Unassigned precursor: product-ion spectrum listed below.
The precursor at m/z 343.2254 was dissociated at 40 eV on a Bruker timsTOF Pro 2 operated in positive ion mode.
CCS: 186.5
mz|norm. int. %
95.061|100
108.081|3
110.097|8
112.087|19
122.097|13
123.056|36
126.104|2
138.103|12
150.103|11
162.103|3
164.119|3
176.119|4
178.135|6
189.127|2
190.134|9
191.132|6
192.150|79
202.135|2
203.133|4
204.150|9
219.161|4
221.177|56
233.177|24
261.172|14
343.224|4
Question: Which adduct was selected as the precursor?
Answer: [M+H]+
Question: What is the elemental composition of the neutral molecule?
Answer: C18H26N6O
Question: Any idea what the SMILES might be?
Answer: C1C(C2CC2)C(c2nc(C(C)C)n[nH]2)CN1C(=O)Cn1ccc(C)n1
